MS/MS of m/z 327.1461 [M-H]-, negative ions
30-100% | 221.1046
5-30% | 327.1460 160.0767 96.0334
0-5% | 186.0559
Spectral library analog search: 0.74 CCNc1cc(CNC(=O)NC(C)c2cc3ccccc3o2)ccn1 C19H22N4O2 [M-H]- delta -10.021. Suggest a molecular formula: C17H20N4O3. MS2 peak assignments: 160.0767 C10H10NO-; 96.0334 C4H4N2O-. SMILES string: COc1nn(C)cc1CNC(=O)NC(C)c1cc2ccccc2o1. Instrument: Bruker timsTOF Pro 2. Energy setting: 20 eV. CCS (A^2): 177.4.
